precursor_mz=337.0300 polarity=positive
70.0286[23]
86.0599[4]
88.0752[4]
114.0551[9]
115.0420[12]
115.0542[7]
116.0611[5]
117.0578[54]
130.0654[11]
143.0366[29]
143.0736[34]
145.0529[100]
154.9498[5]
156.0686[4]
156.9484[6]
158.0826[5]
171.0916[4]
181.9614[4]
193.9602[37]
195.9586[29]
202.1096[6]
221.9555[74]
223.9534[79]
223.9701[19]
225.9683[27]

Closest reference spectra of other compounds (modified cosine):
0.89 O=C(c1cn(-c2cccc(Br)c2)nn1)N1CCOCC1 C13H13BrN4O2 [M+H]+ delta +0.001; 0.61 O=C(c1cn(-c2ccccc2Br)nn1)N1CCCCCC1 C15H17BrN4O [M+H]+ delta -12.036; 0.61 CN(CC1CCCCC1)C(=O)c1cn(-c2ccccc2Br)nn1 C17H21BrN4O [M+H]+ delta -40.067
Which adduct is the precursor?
[M+H]+
Which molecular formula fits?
C13H13BrN4O2
Loss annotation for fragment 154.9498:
C7H10N4O2
List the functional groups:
amide; benzene ring; morpholine; aryl bromide
Report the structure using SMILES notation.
O=C(c1cn(-c2ccccc2Br)nn1)N1CCOCC1
Can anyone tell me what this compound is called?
4-[1-(2-bromophenyl)-1H-1,2,3-triazole-4-carbonyl]morpholine
Instrument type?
Bruker timsTOF Pro 2
Which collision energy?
40 eV
CCS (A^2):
165.7
